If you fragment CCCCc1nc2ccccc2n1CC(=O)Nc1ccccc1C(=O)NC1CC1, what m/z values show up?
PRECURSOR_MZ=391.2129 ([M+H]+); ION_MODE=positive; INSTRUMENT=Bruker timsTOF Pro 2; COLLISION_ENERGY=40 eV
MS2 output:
BIG PEAKS (> 30 %): 334.1558 [C20H20N3O2+]
MID-SIZE PEAKS (5–30 %): 132.0690 [C8H8N2+] 145.0767 [C9H9N2+] 187.1238 [C12H15N2+] 215.1189 [C13H15N2O+]
SMALL PEAKS (≤ 5 %): 131.0611 [C8H7N2+] 132.0455 [C8H6NO+] 173.1081 [C11H13N2+] 217.0976 [C12H13N2O2+] 274.0979 [C17H12N3O+] 278.0932 [C16H12N3O2+]
Ion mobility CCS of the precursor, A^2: 201.4
